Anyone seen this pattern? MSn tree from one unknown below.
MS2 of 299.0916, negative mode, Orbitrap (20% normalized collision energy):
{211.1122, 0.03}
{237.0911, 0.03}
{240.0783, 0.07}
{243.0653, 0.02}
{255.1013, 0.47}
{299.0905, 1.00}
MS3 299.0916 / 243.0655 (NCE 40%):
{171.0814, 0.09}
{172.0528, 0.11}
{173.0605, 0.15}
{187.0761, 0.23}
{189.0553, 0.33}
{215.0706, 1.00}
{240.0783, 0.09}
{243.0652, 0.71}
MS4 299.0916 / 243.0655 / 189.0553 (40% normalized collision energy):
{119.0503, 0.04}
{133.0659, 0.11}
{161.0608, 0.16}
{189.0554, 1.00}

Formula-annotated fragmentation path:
C17H15O5-, minus C3H4O gives C14H11O4-, minus C3H2O gives C11H9O3-
1. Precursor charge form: [M-H]-
2. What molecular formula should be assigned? C17H16O5
3. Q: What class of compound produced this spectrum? Depsides and depsidones
4. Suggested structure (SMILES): Cc1cc(O)c(C)c2c1Oc1c(C)c(O)cc(C)c1C(=O)O2
5. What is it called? 3,9-dihydroxy-1,4,7,10-tetramethylbenzo[b][1,4]benzodioxepin-6-one
